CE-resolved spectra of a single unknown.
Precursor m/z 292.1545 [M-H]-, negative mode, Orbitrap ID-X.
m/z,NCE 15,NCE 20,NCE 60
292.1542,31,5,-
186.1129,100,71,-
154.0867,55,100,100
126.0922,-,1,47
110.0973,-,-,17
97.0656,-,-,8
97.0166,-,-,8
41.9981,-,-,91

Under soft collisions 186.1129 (C9H16NO3-) leads; under hard collisions 154.0867 (C8H12NO2-) leads.
1. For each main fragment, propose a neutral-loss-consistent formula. 186.1129 C9H16NO3-, 154.0867 C8H12NO2-, 126.0922 C7H12NO-, 110.0973 C7H12N-, 41.9981 CNO-
2. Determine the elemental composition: C16H23NO4
3. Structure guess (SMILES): CCCCCC(=O)NC(Cc1ccc(O)cc1)C(=O)OC
4. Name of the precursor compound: Defensamide
